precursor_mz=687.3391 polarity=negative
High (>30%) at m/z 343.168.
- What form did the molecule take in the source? [2M-H]-
- Calc. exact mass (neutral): 344.1736
- Determine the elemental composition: C19H24N2O4
- Label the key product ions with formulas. 343.168 C19H23N2O4-
- Rings/DBs: 9
- Which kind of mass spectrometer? Bruker timsTOF Pro 2
- CE: 20 eV
- Collision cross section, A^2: 259.3
